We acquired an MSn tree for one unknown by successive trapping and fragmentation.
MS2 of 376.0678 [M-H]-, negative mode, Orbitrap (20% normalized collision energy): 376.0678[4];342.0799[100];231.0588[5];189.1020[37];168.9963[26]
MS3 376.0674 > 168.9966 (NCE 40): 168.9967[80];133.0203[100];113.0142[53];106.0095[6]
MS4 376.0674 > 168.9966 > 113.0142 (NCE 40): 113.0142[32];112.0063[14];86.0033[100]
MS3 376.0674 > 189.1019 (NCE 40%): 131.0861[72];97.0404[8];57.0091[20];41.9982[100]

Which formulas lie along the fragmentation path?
C18H16ClFN3OS- -(C7H3ClFNS)-> C11H13N2O-
- Formula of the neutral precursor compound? C18H17ClFN3OS
- Deduced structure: Cc1ccc(C2CC2C(=O)NNC(=S)Nc2ccc(F)c(Cl)c2)cc1
- Record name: N-(3-chloro-4-fluorophenyl)-2-{[2-(4-methylphenyl)cyclopropyl]carbonyl}hydrazinecarbothioamide
